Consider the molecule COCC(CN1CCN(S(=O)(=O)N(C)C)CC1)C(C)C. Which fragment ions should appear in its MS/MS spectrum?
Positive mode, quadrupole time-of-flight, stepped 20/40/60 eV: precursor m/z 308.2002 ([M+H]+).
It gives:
mz=308.201 int=100 [C13H30N3O3S+], mz=263.143 int=77 [C11H23N2O3S+], mz=99.092 int=68 [C5H11N2+], mz=163.054 int=18, mz=199.181 int=13 [C11H23N2O+], mz=70.065 int=10 [C4H8N+], mz=98.085 int=7 [C5H10N2+], mz=97.077 int=6 [C5H9N2+], mz=83.086 int=6 [C6H11+], mz=72.081 int=6 [C4H10N+], mz=265.141 int=5, mz=84.068 int=4 [C4H8N2+], mz=83.061 int=3 [C4H7N2+], mz=115.113 int=3 [C7H15O+], mz=149.039 int=3, mz=193.065 int=3, mz=276.175 int=3 [C12H26N3O2S+]
Collision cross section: 172.2
